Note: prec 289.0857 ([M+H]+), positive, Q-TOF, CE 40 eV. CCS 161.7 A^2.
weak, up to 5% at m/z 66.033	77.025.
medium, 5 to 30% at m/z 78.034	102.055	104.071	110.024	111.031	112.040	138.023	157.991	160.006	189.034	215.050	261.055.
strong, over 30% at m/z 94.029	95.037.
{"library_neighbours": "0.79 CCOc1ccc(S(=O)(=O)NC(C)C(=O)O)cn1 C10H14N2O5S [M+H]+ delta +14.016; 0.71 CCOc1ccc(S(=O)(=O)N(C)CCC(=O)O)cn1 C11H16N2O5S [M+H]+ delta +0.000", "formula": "C11H16N2O5S", "fragments": "189.034 C6H9N2O3S+; 157.991 C5H4NO3S+; 95.037 C5H5NO+; 94.029 C5H4NO+; 78.034 C5H4N+", "smiles": "CCOc1ccc(S(=O)(=O)N(C)C(C)C(=O)O)cn1"}
